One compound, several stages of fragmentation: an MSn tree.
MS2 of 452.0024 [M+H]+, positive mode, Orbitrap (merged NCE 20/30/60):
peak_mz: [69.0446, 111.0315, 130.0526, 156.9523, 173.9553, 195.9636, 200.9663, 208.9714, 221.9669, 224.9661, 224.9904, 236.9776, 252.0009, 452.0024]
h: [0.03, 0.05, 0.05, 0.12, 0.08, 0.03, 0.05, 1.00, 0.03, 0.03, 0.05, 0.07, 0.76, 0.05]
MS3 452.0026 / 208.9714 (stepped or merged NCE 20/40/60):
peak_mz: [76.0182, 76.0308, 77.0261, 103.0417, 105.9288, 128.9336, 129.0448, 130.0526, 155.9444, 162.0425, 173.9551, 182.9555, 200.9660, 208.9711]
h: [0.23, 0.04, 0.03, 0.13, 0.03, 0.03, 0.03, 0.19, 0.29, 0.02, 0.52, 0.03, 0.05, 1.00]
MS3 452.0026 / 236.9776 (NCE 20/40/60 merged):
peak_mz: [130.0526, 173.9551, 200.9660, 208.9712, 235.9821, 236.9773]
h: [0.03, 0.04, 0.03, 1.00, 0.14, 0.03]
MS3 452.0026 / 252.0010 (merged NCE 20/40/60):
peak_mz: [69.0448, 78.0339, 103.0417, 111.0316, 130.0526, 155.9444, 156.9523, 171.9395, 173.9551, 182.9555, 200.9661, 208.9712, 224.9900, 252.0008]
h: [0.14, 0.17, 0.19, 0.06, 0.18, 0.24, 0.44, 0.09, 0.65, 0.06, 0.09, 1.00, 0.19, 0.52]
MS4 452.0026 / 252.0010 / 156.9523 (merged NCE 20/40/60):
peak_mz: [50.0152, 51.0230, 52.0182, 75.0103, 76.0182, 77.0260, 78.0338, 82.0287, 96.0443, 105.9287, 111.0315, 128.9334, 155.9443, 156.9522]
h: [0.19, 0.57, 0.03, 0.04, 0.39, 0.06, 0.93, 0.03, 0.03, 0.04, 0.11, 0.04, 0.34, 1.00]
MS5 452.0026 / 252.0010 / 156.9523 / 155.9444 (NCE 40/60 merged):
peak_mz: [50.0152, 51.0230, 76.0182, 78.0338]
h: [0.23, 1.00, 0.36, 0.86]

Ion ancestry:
C16H15BrN5O4S+, minus C8H9NO4S gives C8H6BrN4+
What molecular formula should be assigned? C16H14BrN5O4S. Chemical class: Benzene and substituted derivatives / Benzenesulfonamides. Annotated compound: PIK-75. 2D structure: Cc1ccc([N+](=O)[O-])cc1S(=O)(=O)N(C)N=Cc1cnc2ccc(Br)cn12.
